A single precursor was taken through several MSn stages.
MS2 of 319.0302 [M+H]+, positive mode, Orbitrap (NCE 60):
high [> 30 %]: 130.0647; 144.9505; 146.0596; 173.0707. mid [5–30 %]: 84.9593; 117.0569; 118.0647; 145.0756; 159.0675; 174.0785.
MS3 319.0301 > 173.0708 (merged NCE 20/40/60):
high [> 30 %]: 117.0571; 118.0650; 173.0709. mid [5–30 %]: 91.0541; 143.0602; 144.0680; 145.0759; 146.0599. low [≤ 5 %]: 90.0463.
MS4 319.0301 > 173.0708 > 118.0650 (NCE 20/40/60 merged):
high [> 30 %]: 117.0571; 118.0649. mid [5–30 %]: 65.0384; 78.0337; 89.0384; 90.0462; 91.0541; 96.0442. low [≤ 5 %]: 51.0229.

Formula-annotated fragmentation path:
C15H12ClN2O2S+ -(C5H3ClOS)-> C10H9N2O+ -(C2HNO)-> C8H8N+
1. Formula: C15H11ClN2O2S
2. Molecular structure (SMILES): O=C(NCc1ccnc(-c2ccco2)c1)c1ccc(Cl)s1
